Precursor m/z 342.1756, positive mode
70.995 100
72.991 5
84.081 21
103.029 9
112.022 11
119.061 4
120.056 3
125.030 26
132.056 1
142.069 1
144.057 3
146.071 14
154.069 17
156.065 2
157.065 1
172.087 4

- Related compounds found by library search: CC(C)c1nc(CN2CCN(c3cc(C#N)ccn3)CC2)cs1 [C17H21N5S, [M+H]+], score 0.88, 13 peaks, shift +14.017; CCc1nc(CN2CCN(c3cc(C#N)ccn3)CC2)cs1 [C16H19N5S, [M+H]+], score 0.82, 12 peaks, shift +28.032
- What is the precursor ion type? [M+H]+
- Neutral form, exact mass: 341.1674
- Top-ranked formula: C18H23N5S
- Precursor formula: C18H24N5S+
- Molecular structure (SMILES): C(C)CCc1nc(CN2CCN(c3cc(C#N)ccn3)CC2)cs1
- Instrument: Bruker timsTOF Pro 2
- Which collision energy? 60 eV
- CCS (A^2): 192.6
